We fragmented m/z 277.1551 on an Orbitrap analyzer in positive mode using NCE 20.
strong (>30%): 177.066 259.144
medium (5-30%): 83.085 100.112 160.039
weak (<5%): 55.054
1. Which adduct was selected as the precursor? [M+H]+
2. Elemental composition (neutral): C15H20N2O3
3. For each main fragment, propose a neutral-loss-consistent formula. 259.144 C15H19N2O2+; 177.066 C9H9N2O2+; 160.039 C9H6NO2+; 100.112 C6H14N+; 83.085 C6H11+
4. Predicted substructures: amide; alcohol; benzene ring
5. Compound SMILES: CC(C)(O)C(C)(C)NC(=O)Cc1noc2ccccc12
